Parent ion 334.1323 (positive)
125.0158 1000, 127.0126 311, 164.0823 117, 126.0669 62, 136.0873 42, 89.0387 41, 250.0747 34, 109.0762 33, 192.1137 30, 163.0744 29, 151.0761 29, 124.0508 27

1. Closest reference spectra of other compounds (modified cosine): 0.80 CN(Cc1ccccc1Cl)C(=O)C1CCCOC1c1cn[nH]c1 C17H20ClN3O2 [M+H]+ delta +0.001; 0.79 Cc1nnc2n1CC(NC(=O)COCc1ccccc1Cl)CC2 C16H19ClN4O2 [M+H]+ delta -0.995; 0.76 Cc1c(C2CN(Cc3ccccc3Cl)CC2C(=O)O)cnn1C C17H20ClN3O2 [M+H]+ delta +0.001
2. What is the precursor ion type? [M+H]+
3. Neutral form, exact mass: 333.1244
4. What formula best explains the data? C17H20ClN3O2
5. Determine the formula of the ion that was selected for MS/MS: C17H21ClN3O2+
6. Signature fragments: 125.0158 = chlorobenzyl
7. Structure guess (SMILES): CN(CC1(CO)CC1)c1cncc(OCc2cccc(Cl)c2)n1
8. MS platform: Bruker timsTOF Pro 2
9. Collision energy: 40 eV
10. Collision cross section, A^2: 180.7
